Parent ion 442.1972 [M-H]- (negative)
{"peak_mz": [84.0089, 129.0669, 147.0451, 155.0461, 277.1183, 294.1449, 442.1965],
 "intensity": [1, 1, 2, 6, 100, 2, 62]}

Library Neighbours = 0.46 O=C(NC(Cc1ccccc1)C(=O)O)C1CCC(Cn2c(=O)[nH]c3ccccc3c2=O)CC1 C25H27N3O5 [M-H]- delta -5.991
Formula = C23H29N3O6
Smiles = Cc1cc(C(C(=O)N2CC(O)CC2C(=O)NC(CC(=O)O)c2ccccc2)C(C)C)on1
Name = VHL Ligand 8
Instrument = Orbitrap ID-X
Collision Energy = NCE 20
